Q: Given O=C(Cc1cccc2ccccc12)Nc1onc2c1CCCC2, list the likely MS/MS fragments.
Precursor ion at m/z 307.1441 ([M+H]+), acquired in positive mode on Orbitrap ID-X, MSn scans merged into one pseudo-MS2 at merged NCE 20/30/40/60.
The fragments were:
53.0385 202 "C4H5+"
79.0540 191
94.0649 228 "C6H8N+"
96.0806 475 "C6H10N+"
122.0598 192 "C7H8NO+"
139.0863 999 "C7H11N2O+"
141.0696 202 "C11H9+"
307.1442 252 "C19H19N2O2+"
